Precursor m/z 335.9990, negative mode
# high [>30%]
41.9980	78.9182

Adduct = [M-H]-
Neutral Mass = 337.0062
Formula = C13H12BrN3O3
Smiles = O=C(NCCNC(=O)c1ccc(Br)o1)c1cccnc1
Instrument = Orbitrap ID-X
Collision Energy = 60% (normalized)
